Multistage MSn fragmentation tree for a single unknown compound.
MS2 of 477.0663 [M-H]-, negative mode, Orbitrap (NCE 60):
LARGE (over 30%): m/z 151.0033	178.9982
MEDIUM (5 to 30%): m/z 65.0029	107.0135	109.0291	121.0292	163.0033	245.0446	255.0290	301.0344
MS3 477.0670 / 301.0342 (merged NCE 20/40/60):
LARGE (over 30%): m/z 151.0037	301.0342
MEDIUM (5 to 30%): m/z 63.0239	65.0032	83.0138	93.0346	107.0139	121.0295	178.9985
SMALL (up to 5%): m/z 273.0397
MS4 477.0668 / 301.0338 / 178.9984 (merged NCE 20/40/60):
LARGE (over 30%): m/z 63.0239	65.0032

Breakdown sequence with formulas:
C21H17O13-, minus C6H8O6 gives C15H9O7-
Molecular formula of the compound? C21H18O13
Structure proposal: O=C(O)C1OC(Oc2c(-c3ccc(O)c(O)c3)oc3cc(O)cc(O)c3c2=O)C(O)C(O)C1O
What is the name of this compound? quercetin 3-O-glucuronide
Taxa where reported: Vitis vinifera, Betula pendula, among others
